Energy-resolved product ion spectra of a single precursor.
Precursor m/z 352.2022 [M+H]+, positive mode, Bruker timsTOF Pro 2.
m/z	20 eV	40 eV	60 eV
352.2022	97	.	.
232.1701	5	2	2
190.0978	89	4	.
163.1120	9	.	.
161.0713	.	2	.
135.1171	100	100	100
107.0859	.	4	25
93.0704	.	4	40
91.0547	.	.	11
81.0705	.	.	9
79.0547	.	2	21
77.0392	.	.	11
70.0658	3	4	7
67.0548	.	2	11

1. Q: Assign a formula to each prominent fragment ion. 190.0978 C10H12N3O+, 135.1171 C10H15+, 107.0859 C8H11+, 93.0704 C7H9+, 79.0547 C6H7+
2. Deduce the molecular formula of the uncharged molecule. C21H25N3O2
3. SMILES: N#Cc1ccc(OC2CCN(C(=O)C3C4CC5CC(C4)CC3C5)C2)nc1
4. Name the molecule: 6-{[1-(adamantane-2-carbonyl)pyrrolidin-3-yl]oxy}pyridine-3-carbonitrile
